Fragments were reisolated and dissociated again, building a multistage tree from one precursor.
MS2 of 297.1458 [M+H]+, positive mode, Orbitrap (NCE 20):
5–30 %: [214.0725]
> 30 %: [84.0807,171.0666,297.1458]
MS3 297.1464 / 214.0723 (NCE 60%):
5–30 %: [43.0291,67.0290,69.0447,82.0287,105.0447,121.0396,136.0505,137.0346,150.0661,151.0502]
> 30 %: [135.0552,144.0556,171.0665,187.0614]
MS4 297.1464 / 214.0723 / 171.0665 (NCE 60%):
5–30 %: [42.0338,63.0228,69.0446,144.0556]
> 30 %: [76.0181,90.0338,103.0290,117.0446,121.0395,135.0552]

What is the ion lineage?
C15H17N6O+, minus C5H9N gives C10H8N5O+, minus CHNO gives C9H7N4+
What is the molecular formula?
C15H16N6O
Putative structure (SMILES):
CN1CCCC1c1nc(-c2ccnc(-n3ccnc3)c2)no1
